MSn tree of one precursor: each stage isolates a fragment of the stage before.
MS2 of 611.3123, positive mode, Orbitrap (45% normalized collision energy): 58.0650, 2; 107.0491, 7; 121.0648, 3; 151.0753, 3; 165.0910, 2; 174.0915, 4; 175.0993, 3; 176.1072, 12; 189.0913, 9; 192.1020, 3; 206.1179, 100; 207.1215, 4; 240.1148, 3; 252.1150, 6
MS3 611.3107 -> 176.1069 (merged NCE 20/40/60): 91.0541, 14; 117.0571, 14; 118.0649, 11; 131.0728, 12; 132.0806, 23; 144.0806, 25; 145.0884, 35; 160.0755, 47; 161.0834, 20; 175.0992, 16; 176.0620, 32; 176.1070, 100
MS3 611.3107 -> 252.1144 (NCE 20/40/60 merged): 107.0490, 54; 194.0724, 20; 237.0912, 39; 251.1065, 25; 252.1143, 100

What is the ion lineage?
C37H43N2O6+ -(C26H29NO5)-> C11H14NO+
C37H43N2O6+ -(C20H27N2O4)-> C17H16O2+
Which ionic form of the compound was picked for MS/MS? [M+H]+. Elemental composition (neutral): C37H42N2O6. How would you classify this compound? Benzylisoquinolines. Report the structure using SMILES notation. COc1cc2c(cc1OC)C(Cc1ccc(O)c(Oc3cc4c(cc3OC)CCN(C)C4Cc3ccc(O)cc3)c1)N(C)CC2. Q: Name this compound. Liensinine. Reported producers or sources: Nelumbo nucifera.
